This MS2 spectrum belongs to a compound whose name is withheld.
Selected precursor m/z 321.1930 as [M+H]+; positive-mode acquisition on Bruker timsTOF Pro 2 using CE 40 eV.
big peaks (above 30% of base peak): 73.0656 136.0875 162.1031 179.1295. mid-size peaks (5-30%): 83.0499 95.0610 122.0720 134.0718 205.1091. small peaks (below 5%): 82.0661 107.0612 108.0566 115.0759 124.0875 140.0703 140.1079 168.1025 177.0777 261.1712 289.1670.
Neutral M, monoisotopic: 320.1848
What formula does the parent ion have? C16H25N4O3+
For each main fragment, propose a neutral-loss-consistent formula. 179.1295 C9H15N4+; 162.1031 C9H12N3+; 136.0875 C7H10N3+; 134.0718 C7H8N3+; 73.0656 C4H9O+
Note: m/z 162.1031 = C9H12N3+
Loss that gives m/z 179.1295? C7H10O3
What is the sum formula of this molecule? C16H24N4O3
What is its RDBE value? 7
Which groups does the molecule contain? ester, amide, methoxy, aniline nitrogen
Name: methyl 3,3-dimethyl-4-oxo-4-[4-(pyridazin-3-yl)-1,4-diazepan-1-yl]butanoate
Can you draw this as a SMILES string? C1CCN(C(=O)C(C)(C)CC(=O)OC)CCN1c1cccnn1
